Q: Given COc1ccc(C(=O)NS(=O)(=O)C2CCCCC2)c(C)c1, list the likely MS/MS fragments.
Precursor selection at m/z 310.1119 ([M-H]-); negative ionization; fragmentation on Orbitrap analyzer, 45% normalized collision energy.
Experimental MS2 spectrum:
big peaks, > 30 %: m/z 41.9981, 162.0588, 295.0879, 310.1113
mid-size peaks, 5–30 %: m/z 63.9619, 79.9806, 147.0479, 148.0398, 149.0476, 164.0710
small peaks, ≤ 5 %: m/z 79.9568, 132.0449, 145.0322, 150.0554, 163.0632
